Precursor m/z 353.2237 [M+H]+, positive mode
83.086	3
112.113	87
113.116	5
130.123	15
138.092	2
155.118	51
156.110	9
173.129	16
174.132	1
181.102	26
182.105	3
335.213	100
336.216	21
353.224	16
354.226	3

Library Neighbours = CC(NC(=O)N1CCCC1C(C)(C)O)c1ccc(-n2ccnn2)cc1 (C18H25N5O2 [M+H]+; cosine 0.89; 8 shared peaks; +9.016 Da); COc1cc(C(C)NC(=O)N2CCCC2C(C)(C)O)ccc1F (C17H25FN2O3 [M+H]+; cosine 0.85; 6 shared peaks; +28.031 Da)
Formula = C22H28N2O2
Neutral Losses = H2O (water) to 335.213
Smiles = CC1(O)CCCN(C(=O)NC(Cc2ccccc2)c2ccccc2)CC1
Instrument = Bruker timsTOF Pro 2
Collision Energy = 20 eV
